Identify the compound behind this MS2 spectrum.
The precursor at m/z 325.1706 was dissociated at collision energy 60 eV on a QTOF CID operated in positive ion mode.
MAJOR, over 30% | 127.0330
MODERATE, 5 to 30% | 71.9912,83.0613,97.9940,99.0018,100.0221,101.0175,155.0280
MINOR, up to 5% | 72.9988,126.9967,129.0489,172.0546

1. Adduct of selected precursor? [M+H]+
2. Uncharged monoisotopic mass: 324.1620
3. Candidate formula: C15H24N4O2S
4. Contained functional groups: amide; lactam; aniline nitrogen; thiazole
5. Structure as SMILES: CCNc1ncc(C(=O)NC2CCC(=O)NC2C(C)(C)C)s1
